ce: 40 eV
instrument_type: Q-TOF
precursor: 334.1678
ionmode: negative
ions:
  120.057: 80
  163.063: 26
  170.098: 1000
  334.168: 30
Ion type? [M-H]-
Which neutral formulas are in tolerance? C19H21N5O (+1.4 ppm), C15H26FNO6 (+2.0 ppm), C10H24F3N5O4 (-8.8 ppm); 29 CHNOPSFCl formulas within 10 ppm
Identify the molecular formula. C19H21N5O
What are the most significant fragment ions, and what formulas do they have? 170.098 C12H12N-, 120.057 C6H6N3-
In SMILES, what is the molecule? C1Cc2ncnn2CC1NC(=O)c1cc(C(C)C)nc2ccccc12
Which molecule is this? 2-(propan-2-yl)-N-{5H,6H,7H,8H-[1,2,4]triazolo[1,5-a]pyridin-6-yl}quinoline-4-carboxamide
